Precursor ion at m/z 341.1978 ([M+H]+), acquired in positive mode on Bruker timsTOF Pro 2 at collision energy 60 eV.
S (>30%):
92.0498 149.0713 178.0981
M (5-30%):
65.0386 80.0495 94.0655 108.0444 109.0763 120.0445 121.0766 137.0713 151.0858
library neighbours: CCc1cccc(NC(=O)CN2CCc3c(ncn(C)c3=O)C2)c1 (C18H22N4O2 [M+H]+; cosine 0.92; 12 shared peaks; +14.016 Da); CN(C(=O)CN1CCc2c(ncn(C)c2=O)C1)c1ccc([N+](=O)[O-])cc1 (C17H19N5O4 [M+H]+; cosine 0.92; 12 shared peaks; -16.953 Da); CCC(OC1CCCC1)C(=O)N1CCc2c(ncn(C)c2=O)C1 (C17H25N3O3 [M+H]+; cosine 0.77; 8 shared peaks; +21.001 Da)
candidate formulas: C10H26FN8O2P (+1.4 ppm), C19H24N4O2 (+1.8 ppm), C15H30ClFN2O3 (-7.0 ppm), C12H29FN6S2 (+7.7 ppm); 37 CHNOPSFCl formulas within 10 ppm
formula: C19H24N4O2
smiles: Cc1cc(C)c(NC(=O)CN2CCc3c(ncn(C)c3=O)C2)c(C)c1
